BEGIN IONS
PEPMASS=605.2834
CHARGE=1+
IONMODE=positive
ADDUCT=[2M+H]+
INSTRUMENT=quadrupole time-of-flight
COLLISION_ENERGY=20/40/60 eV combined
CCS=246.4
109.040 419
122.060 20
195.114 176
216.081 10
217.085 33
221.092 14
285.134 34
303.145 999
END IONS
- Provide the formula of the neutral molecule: C15H18N4O3
- Structure, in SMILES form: Cc1nc(C(=O)Nc2ccc(OCC(=O)N(C)C)cc2)c[nH]1
